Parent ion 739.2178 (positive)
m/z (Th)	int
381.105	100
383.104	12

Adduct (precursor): [2M+Na]+. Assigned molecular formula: C19H19FN2O2S. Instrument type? Bruker timsTOF Pro 2. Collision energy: 60 eV. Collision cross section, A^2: 260.0.
